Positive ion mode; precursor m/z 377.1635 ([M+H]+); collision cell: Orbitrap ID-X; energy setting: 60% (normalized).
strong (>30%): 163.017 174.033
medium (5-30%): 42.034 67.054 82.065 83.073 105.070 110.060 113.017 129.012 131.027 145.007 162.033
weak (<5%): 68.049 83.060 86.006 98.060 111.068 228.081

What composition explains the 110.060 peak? C6H8NO+. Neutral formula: C18H24N4O3S. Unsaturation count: 9. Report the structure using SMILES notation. Cn1cnc(S(=O)(=O)N2CCC(C(=O)NCCc3ccccc3)CC2)c1.
